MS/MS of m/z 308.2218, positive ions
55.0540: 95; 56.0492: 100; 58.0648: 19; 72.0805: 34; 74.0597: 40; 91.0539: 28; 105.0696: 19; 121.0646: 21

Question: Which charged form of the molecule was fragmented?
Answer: [M+H]+
Question: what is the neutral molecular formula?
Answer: C18H29NO3
Question: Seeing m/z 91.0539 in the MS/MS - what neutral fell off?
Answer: C11H23NO3
Question: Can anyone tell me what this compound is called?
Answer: Levobetaxolol
Question: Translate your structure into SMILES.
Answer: CC(C)NCC(O)COc1ccc(CCOCC2CC2)cc1
Question: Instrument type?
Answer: Orbitrap ID-X
Question: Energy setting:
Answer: 60% (normalized)
